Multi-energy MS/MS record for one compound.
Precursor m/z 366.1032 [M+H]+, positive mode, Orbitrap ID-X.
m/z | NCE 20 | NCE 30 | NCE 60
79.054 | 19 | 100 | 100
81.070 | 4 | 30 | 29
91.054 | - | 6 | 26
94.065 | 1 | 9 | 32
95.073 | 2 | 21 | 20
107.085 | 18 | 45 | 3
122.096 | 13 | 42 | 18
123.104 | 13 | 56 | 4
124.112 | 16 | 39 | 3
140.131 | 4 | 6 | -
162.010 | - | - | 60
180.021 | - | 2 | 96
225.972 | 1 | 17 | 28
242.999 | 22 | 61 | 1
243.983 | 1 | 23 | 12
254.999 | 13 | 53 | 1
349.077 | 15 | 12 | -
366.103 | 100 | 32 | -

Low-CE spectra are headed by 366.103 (C17H21ClN3O2S+); high-CE spectra are headed by 79.054 (C6H7+).
Chemical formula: C17H20ClN3O2S
Q: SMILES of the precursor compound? NCC1CN(S(=O)(=O)c2cccc3c(Cl)ccnc23)C2(CCC2)C1
